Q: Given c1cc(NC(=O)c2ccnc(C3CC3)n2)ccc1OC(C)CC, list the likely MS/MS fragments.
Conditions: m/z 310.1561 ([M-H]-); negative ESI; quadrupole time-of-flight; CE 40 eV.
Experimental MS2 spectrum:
mass/charge|Int.|ion
134.0248|1.000|C7H4NO2-
253.0866|0.249|C14H11N3O2-
106.0302|0.068|C6H4NO-
